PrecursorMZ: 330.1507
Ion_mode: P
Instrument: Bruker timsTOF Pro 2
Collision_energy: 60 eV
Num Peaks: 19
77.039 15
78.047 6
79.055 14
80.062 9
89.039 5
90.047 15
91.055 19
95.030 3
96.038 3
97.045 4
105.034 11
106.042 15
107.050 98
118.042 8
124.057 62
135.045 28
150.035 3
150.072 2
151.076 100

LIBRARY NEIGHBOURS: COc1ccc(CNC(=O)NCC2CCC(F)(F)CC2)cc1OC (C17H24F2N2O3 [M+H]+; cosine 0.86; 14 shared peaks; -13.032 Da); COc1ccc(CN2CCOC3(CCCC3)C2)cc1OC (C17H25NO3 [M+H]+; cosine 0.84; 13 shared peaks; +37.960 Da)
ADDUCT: [M+H]+
CANDIDATE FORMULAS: C19H20FNO3 (+2.1 ppm), C12H23N7S2 (-6.7 ppm), C12H25F2N3OS2 (+8.2 ppm), C12H25FNO6P (+9.3 ppm); 44 CHNOPSFCl formulas within 10 ppm
FORMULA: C19H20FNO3
DIAGNOSTIC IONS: 77.039 = phenyl
GROUPS: amide, methoxy, benzene ring, aryl fluoride
SMILES: COc1ccc(CC(=O)N2CCCc3ccc(F)cc32)cc1OC
